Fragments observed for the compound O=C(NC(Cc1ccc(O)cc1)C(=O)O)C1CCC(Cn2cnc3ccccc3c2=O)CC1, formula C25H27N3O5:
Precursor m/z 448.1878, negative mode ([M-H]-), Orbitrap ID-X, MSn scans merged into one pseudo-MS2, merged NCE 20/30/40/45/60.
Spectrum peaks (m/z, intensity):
M/Z | rel_int | label
107.0499 | 283 | C7H7O-
145.0401 | 618 | C8H5N2O-
146.0368 | 162 | 
163.0395 | 173 | C9H7O3-
174.0315 | 227 | 
180.0659 | 320 | C9H10NO3-
189.0550 | 999 | C11H9O3-
190.0584 | 764 | 
